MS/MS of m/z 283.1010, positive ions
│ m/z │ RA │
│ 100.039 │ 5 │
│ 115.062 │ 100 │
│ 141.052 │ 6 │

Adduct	[M+H]+
Formula	C12H12F2N4O2
Groups	amide; methoxy; benzene ring; aryl fluoride
Smiles	COc1nc(NC(=O)C(C)c2c(F)cccc2F)n[nH]1
Instrument	Bruker timsTOF Pro 2
Collision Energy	20 eV
Ccs	155.4
